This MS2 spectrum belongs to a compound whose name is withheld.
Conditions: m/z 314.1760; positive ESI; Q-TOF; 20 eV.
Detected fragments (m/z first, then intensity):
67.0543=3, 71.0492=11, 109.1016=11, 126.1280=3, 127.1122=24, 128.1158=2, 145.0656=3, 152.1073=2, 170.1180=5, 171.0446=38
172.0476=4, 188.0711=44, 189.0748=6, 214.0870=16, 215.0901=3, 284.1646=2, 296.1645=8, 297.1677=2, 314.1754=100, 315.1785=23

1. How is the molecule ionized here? [M+H]+
2. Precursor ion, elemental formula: C19H24NO3+
3. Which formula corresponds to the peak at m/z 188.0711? C11H10NO2+
4. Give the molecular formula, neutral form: C19H23NO3
5. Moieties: amide, benzene ring, furan
6. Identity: N-[4-(oxolan-2-yl)butan-2-yl]-3-phenylfuran-2-carboxamide
7. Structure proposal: CC(CCC1CCCO1)NC(=O)c1occc1-c1ccccc1
